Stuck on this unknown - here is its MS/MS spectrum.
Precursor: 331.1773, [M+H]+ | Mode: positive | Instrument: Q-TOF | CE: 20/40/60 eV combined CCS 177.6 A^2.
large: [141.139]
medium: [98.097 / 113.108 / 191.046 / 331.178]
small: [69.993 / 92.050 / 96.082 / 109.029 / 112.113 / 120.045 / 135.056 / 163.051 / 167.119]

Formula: C17H22N4O3
Smiles: Cc1occc1-c1cc(NC(=O)N2CCC3CCC(C2)N3C)no1
